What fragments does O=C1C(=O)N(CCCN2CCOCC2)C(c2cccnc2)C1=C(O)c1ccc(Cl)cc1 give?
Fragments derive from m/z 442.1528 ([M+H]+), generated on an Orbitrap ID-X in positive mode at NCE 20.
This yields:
x=138.9949 y=32; x=355.0844 y=197; x=442.1531 y=999
